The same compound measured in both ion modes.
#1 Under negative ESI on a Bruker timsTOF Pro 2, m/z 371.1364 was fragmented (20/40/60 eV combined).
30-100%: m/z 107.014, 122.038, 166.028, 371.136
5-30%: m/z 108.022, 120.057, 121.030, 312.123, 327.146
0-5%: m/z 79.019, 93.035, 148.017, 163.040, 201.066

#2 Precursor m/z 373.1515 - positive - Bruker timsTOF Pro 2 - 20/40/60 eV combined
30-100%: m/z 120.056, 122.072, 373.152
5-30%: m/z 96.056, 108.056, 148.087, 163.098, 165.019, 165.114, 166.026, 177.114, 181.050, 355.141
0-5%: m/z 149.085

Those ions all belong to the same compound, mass 372.1437 from 371.1364 as [M-H]-, 372.1442 from 373.1515 as [M+H]+.
1. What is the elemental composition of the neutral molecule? C18H20N4O5
2. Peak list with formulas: from the [M+H]+ precursor, 148.087 C8H10N3+; 122.072 C6H8N3+; 120.056 C6H6N3+; 108.056 C5H6N3+; 96.056 C4H6N3+
3. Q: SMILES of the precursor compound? COc1cc(C(=O)O)ccc1OCC(=O)N1CCN(c2ncccn2)CC1
